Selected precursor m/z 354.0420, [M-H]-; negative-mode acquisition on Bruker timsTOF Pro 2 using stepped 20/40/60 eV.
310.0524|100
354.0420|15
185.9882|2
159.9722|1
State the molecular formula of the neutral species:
C15H15Cl2N3O3
Which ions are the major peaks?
310.0524 C14H14Cl2N3O-
2D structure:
O=C(O)c1coc(CN2CCN(c3ccc(Cl)cc3Cl)CC2)n1
